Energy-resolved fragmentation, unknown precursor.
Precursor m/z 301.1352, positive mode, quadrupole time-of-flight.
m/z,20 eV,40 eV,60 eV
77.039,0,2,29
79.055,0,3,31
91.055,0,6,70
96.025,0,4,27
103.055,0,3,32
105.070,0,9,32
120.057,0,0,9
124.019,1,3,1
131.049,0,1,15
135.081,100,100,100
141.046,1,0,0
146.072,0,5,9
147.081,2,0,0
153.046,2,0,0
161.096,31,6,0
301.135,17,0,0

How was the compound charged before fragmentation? [M+H]+. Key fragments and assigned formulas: 161.096 C11H13O+, 135.081 C9H11O+, 131.049 C9H7O+, 105.070 C8H9+, 103.055 C8H7+, 96.025 C5H3FN+, 91.055 C7H7+, 79.055 C6H7+. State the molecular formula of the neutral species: C17H17FN2O2. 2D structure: COc1ccc2c(c1)N(C(=O)c1ncccc1F)CCCC2.
